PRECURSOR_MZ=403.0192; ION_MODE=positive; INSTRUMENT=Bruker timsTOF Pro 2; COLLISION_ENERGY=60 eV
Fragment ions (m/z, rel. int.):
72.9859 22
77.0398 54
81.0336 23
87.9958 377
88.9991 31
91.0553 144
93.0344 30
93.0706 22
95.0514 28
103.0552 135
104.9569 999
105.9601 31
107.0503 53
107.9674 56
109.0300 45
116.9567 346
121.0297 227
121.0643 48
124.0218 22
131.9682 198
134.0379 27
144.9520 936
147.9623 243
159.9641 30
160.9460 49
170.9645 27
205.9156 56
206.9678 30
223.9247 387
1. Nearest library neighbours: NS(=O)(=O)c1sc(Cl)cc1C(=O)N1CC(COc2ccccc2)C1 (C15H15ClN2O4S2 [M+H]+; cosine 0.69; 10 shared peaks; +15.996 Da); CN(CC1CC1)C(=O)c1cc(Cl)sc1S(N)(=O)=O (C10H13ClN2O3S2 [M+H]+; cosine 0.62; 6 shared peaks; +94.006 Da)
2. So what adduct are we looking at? [M+H]+
3. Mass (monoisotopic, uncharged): 402.0111
4. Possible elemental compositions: C23H9Cl2FN2 (-1.9 ppm), C15H15ClN2O5S2 (+2.1 ppm), C12H10F4N2O7S (-6.4 ppm), C16H11ClF3N2O3P (-7.1 ppm); 270 CHNOPSFCl formulas within 10 ppm
5. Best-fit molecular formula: C15H15ClN2O5S2
6. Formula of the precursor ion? C15H16ClN2O5S2+
7. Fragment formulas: 223.9247 C5H3ClNO3S2+; 121.0297 C7H5O2+; 116.9567 C4H2ClS+
8. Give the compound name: 5-chloro-N-[(2,3-dihydro-1,4-benzodioxin-2-yl)methyl]-N-methyl-2-sulfamoylthiophene-3-carboxamide
9. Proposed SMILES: CN(CC1COc2ccccc2O1)C(=O)c1cc(Cl)sc1S(N)(=O)=O
